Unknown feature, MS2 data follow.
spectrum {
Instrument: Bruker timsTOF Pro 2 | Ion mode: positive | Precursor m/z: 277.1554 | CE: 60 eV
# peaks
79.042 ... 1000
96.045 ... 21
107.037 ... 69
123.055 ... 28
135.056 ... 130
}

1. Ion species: [M+H]+
2. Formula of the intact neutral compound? C15H20N2O3
3. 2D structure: COC(=O)C1(CNC(=O)c2ccncc2)CCCCC1
